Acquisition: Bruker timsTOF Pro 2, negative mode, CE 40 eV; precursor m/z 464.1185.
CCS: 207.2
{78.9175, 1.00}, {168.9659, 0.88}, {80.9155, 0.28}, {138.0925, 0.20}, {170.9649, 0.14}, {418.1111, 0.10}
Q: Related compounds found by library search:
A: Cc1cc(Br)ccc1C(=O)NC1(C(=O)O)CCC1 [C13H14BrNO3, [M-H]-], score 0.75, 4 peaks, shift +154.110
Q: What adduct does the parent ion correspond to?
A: [M+HCOO]-
Q: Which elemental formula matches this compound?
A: C20H26BrN3O2
Q: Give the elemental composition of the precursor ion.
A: C21H27BrN3O4-
Q: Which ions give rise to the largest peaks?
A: 168.9659 C7H6Br-; 138.0925 C8H12NO-; 78.9175 Br-
Q: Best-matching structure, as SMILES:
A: Cc1noc(CCCC(=O)NC2(Cc3ccc(Br)cc3)CCCCC2)n1
